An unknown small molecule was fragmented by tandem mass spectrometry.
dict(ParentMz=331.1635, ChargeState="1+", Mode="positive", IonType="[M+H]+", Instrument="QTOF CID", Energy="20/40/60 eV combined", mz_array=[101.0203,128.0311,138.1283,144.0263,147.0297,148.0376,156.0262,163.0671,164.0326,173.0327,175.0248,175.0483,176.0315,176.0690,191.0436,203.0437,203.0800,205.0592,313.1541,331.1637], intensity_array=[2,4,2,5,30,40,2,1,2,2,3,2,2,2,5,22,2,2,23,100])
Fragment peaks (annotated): 313.1541 C16H20F3N2O+, 203.0437 C8H6F3N2O+, 191.0436 C7H6F3N2O+, 148.0376 C6H5F3N+, 147.0297 C6H4F3N+
Propose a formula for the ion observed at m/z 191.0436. C7H6F3N2O+
Identify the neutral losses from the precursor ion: H2O (water) to 313.1541
Molecular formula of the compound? C16H21F3N2O2
Index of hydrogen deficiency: 6
Substructure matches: amide; alcohol; pyridine; trifluoromethyl
Proposed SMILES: CC(O)(CNC(=O)c1ccncc1C(F)(F)F)C1CCCCC1
Known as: N-(2-cyclohexyl-2-hydroxypropyl)-3-(trifluoromethyl)pyridine-4-carboxamide
